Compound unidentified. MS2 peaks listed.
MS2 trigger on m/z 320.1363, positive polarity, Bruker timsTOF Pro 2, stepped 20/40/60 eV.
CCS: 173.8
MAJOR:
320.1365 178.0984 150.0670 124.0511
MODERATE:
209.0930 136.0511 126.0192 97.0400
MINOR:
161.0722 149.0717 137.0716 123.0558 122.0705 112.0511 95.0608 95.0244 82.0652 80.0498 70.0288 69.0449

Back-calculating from [M+H]+, 320.1363 - 1.0073 yields a neutral mass of 319.1290 Da.
Accurate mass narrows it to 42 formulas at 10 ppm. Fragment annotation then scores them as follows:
C11H18FN5O5 -0.5 ppm, 100%
C12H22N3O5P -2.1 ppm, 100%
C14H17N5O4 +3.0 ppm, 100%
C12H14FN9O -4.7 ppm, 100%
Candidate C14H17N5O4 preferred (+3.0 ppm, RDBE 9); candidates such as C11H18FN5O5 achieve the same coverage only with more heteroatom kinds.
Diagnostic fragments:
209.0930 C10H13N2O3+, loss of C4H5N3O
178.0984 C9H12N3O+, loss of C5H6N2O3
150.0670 C7H8N3O+, loss of C7H10N2O3
126.0192 C5H4NO3+, loss of C9H14N4O
124.0511 C5H6N3O+, loss of C9H12N2O3
This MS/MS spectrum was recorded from COc1cc(C(=O)NC2CCCN(c3ncc[nH]c3=O)C2)on1, which has the formula C14H17N5O4.
